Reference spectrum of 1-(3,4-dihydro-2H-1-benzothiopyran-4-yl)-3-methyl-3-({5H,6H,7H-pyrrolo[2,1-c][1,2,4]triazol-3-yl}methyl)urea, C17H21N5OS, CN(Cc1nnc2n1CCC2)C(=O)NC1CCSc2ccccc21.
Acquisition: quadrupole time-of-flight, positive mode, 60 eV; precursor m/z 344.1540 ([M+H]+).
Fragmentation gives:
1) (110.0716, 1000) <C5H8N3+>
2) (116.0624, 434) <C9H8+>
3) (115.0546, 157) <C9H7+>
4) (149.0423, 126) <C9H9S+>
5) (134.0188, 95) <C8H6S+>
6) (82.0404, 81) <C3H4N3+>
7) (122.0716, 39) <C6H8N3+>
8) (105.0696, 36) <C8H9+>
